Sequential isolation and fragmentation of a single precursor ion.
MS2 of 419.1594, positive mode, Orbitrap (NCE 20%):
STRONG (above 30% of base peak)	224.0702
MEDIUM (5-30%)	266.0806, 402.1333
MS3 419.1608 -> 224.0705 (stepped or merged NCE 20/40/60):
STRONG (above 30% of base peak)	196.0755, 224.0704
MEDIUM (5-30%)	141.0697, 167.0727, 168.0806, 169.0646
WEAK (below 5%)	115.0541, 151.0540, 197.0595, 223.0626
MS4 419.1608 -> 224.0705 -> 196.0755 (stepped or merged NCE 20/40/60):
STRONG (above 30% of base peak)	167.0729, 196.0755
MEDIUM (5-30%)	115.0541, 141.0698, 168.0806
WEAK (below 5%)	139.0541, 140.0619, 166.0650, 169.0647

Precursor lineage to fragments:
C24H23N2O5+ -(C10H13NO3)-> C14H10NO2+ -(CO)-> C13H10NO+
1. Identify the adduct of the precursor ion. [M+NH4]+
2. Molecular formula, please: C24H19NO5
3. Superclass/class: Phenol esters
4. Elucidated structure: c1cc(OC(C)=O)ccc1C1(c2ccc(OC(C)=O)cc2)C(=O)Nc2ccccc21
5. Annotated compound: Oxyphenisatin acetate
